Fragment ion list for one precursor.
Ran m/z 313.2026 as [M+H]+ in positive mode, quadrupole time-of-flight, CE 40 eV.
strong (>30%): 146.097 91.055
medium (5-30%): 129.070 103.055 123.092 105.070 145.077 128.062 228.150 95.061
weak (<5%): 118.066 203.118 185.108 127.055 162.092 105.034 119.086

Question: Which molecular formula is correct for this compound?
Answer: C18H24N4O
Question: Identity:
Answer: N-cyclopropyl-2-{[1-(4-methyl-1H-pyrazol-1-yl)propan-2-yl]amino}-2-phenylacetamide
Question: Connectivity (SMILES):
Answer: Cc1cnn(CC(C)NC(C(=O)NC2CC2)c2ccccc2)c1
